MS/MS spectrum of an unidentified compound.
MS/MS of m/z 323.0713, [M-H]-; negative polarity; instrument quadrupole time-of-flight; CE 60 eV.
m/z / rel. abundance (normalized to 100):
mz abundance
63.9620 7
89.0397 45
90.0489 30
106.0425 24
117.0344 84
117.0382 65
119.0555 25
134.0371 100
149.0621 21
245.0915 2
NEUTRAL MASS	324.0780
FRAGMENTS	149.0621 C9H9O2-; 134.0371 C8H6O2-; 117.0344 C8H5O-; 106.0425 C7H6O-; 90.0489 C7H6-; 89.0397 C7H5-; 63.9620 O2S-
FORMULA	C14H16N2O5S
SMILES	COC(=O)c1cccc(S(=O)(=O)Nc2c(C)noc2C)c1C
